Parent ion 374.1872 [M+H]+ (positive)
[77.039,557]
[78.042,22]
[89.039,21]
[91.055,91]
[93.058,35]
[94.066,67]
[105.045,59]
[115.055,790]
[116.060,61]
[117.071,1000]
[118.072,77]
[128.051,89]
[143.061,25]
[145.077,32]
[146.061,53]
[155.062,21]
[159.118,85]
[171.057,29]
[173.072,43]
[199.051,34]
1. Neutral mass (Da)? 373.1790
2. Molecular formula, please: C23H23N3O2
3. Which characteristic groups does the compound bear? amide, benzene ring
4. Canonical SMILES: CC(C)c1ccc2c(c1)C(NC(=O)c1ccc(=O)n(-c3ccccc3)n1)CC2
5. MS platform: Bruker timsTOF Pro 2
6. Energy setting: 60 eV
7. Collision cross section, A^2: 200.3
